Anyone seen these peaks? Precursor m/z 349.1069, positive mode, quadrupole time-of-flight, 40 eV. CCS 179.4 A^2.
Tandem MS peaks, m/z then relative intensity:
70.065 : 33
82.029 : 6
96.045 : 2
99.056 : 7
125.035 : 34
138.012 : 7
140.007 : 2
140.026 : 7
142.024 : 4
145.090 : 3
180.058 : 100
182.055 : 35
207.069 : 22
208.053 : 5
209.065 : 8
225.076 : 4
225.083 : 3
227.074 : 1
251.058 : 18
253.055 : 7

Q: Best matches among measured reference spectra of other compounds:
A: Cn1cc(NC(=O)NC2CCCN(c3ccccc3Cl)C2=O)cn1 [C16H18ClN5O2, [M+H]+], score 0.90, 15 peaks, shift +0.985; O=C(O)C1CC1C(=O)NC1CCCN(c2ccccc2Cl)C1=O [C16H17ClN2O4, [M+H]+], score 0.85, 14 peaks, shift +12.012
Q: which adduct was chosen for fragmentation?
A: [M+H]+
Q: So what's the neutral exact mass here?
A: 348.0989
Q: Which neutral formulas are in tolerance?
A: C16H17ClN4O3 (+2.0 ppm), C13H24Cl2F2N2S (-2.6 ppm), C19H15F3O3 (+6.6 ppm), C9H22ClFN6OS2 (+7.8 ppm), C10H22Cl2N4O5 (+8.3 ppm); 107 CHNOPSFCl formulas within 10 ppm
Q: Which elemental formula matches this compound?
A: C16H17ClN4O3
Q: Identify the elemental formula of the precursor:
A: C16H18ClN4O3+
Q: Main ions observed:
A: 180.058 C10H11ClN+; 125.035 C5H5N2O2+; 70.065 C4H8N+
Q: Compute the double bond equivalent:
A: 10
Q: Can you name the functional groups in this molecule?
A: lactam, urea, benzene ring, aryl chloride
Q: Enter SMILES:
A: Cc1cc(NC(=O)NC2CCCN(c3ccccc3Cl)C2=O)on1
